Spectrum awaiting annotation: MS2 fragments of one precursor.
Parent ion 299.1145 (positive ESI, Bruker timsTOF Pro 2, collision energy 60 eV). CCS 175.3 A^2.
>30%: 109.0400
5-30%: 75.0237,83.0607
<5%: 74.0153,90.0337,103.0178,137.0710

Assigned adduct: [M+H-NH3]+. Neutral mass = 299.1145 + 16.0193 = 315.1338 Da.
Mass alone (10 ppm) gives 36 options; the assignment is C15H17N5O3, error +2.0 ppm, RDBE 10.
Peak-by-peak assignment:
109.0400 C5H5N2O+, loss of C10H10N2O2
90.0337 C6H4N+, loss of C9H11N3O3
83.0607 C4H7N2+, loss of C11H8N2O3
75.0237 C6H3+, loss of C9H12N4O3
For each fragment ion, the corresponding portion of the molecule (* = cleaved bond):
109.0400 *C(=O)c1cc(C)nn1*
90.0337 *Nc1cccc(*)c1
83.0607 *c1cc(C)nn1*
75.0237 *c1cccc(*)c1
Verdict: CCn1nc(C)cc1C(=O)Nc1cccc(C(=O)NC(N)=O)c1 (formula C15H17N5O3).
Caveat: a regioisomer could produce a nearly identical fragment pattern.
